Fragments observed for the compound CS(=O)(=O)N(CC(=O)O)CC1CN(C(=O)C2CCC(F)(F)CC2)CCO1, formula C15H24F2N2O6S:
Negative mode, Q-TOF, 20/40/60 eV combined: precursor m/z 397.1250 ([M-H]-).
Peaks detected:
abundant [> 30 %] | 319.149 [C14H21F2N2O4-] / 397.125 [C15H23F2N2O6S-]
less abundant [5–30 %] | 63.964 [O2S-] / 78.987 [CH3O2S-] / 173.093 [C7H13N2O3-]
low abundance [≤ 5 %] | 108.013 [C2H6NO2S-] / 163.058 [C7H9F2O2-] / 164.072 [C9H10NO2-] / 186.094 [C9H13FNO2-]
